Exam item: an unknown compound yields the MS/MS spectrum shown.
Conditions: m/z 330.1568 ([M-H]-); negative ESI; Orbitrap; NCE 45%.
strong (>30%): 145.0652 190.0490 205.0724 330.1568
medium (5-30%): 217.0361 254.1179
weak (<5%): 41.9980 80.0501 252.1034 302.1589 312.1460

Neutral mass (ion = [M-H]-): 330.1568 + 1.0073 = 331.1641 Da.
5 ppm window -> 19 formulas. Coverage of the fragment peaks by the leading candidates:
C16H29NO2S2 +0.3 ppm, 77%
C16H21N5O3 -1.1 ppm, 98%
C11H22ClN9O +1.5 ppm, 87%
C10H22N9O2P +2.0 ppm, 81%
C9H26FN7OS2 +5.0 ppm, 80%
Formula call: C16H21N5O3 | -1.1 ppm | RDBE 9
Key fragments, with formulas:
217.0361 C9H5N4O3-, loss of C7H15N
205.0724 C9H9N4O2-, loss of C7H11NO
190.0490 C8H6N4O2-, loss of C8H14NO
80.0501 C5H6N-, loss of C11H14N4O3
41.9980 CNO-, loss of C15H20N4O2; cyanate
Substructures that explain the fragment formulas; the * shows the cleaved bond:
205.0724 *Nc1cnc2c(c1)c(=O)n(C)c(=O)n2C
Record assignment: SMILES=Cn1c(=O)c2cc(NC(=O)CCC3CCNC3)cnc2n(C)c1=O; formula=C16H21N5O3
